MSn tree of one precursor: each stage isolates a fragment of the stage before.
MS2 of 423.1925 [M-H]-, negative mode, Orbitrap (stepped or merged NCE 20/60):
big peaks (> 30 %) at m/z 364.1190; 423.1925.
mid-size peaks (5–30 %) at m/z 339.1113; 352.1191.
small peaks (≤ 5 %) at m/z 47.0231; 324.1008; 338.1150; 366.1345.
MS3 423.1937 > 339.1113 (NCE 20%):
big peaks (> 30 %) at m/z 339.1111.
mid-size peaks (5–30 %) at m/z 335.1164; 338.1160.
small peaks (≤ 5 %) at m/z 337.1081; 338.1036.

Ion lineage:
C25H23N6O- -(C5H10N)-> C20H13N5O-
Formula: C25H24N6O
Smiles: C1CN(c2ccc3nc(-c4ccc5nc(-c6ccc(O)cc6)[nH]c5c4)[nH]c3c2)CCN1C
Name: Pibenzimol
